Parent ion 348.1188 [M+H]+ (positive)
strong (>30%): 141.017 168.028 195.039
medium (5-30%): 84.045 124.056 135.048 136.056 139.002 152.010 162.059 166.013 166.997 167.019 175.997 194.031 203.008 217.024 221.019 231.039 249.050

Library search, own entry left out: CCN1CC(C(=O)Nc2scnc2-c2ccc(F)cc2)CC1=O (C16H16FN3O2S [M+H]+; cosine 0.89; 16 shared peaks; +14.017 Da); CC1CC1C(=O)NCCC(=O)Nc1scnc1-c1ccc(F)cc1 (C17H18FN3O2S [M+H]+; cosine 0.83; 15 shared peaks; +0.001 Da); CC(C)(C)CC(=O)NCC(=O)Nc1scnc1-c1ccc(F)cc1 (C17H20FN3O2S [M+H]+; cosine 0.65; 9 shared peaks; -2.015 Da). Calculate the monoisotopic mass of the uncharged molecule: 347.1104. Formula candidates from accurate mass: C11H18ClN7O4 (+1.9 ppm), C17H15F6N (+1.9 ppm), C17H18FN3O2S (+3.3 ppm), C20H17N3OS (+6.6 ppm); 78 CHNOPSFCl formulas within 10 ppm. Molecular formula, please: C17H18FN3O2S. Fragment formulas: 249.050 C12H10FN2OS+, 221.019 C10H6FN2OS+, 195.039 C9H8FN2S+. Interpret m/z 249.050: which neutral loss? C5H9NO. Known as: N-[4-(4-fluorophenyl)-1,3-thiazol-5-yl]-5-oxo-1-(propan-2-yl)pyrrolidine-3-carboxamide. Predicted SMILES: c1cc(F)ccc1-c1ncsc1NC(=O)C1CC(=O)N(C(C)C)C1. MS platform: Bruker timsTOF Pro 2. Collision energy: 60 eV. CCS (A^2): 176.6.
